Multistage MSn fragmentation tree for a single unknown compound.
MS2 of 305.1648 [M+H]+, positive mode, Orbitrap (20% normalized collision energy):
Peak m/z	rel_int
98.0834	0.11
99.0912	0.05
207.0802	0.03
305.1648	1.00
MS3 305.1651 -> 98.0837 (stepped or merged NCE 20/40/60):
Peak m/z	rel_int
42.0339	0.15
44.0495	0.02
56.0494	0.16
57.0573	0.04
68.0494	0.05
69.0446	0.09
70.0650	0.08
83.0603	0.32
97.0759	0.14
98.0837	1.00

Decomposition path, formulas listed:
C20H21N2O+ -(C15H11O)-> C5H10N2+
FORMULA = C20H20N2O
SMILES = CN1CCN(c2cc3ccccc3c(=O)c3ccccc23)CC1
NAME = 10-(4-methyl-1-piperazinyl)-5H-dibenzo[a,d]cyclohepten-5-one
